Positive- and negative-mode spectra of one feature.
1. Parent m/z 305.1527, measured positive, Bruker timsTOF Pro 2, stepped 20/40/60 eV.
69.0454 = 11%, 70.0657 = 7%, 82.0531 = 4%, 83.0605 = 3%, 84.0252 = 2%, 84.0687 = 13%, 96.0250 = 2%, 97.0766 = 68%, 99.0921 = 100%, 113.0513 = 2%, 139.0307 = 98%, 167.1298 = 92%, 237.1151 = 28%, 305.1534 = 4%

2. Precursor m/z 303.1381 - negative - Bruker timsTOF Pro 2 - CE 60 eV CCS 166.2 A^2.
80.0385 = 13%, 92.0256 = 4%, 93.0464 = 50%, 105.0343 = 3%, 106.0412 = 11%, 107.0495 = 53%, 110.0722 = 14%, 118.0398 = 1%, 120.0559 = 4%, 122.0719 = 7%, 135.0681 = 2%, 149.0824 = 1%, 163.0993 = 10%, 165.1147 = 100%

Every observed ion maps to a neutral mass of 304.1454 from 305.1527 as [M+H]+, 304.1454 from 303.1381 as [M-H]-.
Identify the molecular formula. C14H17FN6O. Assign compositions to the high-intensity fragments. from the [M-H]- precursor, 165.1147 C8H13N4-, 163.0993 C8H11N4-, 110.0722 C5H8N3-, 106.0412 C5H4N3-, 80.0385 C4H4N2-. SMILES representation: CN1CCN(C(=O)Nc2ccncc2F)CC1c1ncc[nH]1.
